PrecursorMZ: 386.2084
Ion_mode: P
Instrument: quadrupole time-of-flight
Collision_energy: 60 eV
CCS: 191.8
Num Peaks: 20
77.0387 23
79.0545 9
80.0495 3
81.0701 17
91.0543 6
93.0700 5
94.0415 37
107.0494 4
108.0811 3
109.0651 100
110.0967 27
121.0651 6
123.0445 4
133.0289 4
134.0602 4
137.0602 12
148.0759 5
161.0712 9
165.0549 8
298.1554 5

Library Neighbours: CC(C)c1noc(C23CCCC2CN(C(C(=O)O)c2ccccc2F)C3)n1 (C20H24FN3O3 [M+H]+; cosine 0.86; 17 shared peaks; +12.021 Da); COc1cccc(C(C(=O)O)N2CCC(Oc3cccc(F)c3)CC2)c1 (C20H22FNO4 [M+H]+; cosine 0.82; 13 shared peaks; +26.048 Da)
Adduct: [M+H]+
Neutral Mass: 385.2002
Candidate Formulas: C18H28FN3O5 (-0.5 ppm), C21H27N3O4 (+2.5 ppm), C21H28ClN5 (-5.7 ppm); 62 CHNOPSFCl formulas within 10 ppm
Formula: C21H27N3O4
Fragments: 137.0602 C8H9O2+; 110.0967 C7H12N+; 109.0651 C7H9O+; 81.0701 C6H9+; 77.0387 C6H5+
Groups: carboxylic acid, methoxy, tertiary amine, benzene ring, pyrrolidine
Smiles: COc1cccc(C(C(=O)O)N2CC3CCCC3(c3nc(C(C)C)no3)C2)c1
